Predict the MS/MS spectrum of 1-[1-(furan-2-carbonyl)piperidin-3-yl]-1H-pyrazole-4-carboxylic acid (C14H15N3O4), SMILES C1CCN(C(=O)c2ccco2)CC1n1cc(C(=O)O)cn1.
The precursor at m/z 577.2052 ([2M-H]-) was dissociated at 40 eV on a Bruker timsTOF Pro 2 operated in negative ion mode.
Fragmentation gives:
productMz <- c(67.0306, 110.0232, 119.0602, 133.0423, 244.1094, 288.0991)
RelativeIntensity <- c(5, 5, 14, 5, 49, 100)
